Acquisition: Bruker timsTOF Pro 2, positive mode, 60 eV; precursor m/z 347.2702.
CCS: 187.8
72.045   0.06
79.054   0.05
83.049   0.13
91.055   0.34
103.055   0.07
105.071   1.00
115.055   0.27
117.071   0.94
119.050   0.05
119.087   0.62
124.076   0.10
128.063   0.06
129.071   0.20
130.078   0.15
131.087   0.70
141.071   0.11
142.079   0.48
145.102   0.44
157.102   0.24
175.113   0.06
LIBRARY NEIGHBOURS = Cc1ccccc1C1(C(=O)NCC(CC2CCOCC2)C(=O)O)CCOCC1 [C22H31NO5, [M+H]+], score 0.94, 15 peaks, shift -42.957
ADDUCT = [M+H]+
CANDIDATE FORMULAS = C21H34N2O2 (+2.6 ppm), C20H39ClO2 (-2.7 ppm), C19H33F3N2 (+9.6 ppm); 11 CHNOPSFCl formulas within 10 ppm
FORMULA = C21H34N2O2
PRECURSOR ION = C21H35N2O2+
FRAGMENTS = 142.079 C11H10+; 131.087 C10H11+; 119.087 C9H11+; 117.071 C9H9+; 105.071 C8H9+
SMILES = Cc1ccccc1C1(C(=O)NCCN(C(C)C)C(C)C)CCOCC1
NAME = N-{2-[bis(propan-2-yl)amino]ethyl}-4-(2-methylphenyl)oxane-4-carboxamide
